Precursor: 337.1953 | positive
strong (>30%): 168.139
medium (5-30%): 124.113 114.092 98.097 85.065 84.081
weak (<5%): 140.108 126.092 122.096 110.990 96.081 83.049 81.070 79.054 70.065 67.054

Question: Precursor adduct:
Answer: [M+H]+
Question: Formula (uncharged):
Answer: C18H28N2O2S
Question: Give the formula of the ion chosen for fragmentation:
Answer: C18H29N2O2S+
Question: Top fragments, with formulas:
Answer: 168.139 C10H18NO+; 126.092 C7H12NO+; 124.113 C8H14N+; 114.092 C6H12NO+; 110.990 C5H3OS+; 98.097 C6H12N+; 85.065 C5H9O+; 84.081 C5H10N+
Question: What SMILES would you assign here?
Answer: c1ccsc1C(=O)N(CCC)C1CCN(CC2CCCO2)CC1
Question: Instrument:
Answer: Bruker timsTOF Pro 2
Question: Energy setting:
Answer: 40 eV
Question: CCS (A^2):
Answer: 180.5
